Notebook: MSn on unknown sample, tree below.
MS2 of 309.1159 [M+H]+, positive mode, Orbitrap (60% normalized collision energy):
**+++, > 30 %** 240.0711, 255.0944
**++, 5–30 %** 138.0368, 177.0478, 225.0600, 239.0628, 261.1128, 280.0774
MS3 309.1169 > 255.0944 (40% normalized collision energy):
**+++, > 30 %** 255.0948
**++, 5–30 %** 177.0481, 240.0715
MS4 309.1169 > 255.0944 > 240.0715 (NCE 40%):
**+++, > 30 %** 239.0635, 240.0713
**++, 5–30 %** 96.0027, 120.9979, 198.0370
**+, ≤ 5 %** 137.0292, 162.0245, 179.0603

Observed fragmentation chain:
C17H17N4S+ -(C2H2N2)-> C15H15N2S+ -(CH3)-> C14H12N2S+
Identify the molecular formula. C17H16N4S. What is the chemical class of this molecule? Organoheterocyclic compounds > Thienodiazepines. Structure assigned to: Deschloroetizolam. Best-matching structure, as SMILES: CCc1cc2c(s1)-n1c(C)nnc1CN=C2c1ccccc1.
